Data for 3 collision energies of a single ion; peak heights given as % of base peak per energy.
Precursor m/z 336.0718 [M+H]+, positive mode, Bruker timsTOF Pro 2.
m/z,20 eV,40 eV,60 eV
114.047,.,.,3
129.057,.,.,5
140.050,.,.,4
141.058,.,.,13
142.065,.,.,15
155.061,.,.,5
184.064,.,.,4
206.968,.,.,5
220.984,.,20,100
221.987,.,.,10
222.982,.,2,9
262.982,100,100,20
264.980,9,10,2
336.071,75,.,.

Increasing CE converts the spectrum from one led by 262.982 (C11H8BrN2O+) to one led by 220.984 (C10H8BrN+).
{"fragments": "262.982 C11H8BrN2O+, 220.984 C10H8BrN+, 142.065 C10H8N+, 141.058 C10H7N+", "formula": "C15H18BrN3O", "smiles": "CC(C)N(C)C(=O)NCc1cc2cccnc2cc1Br"}
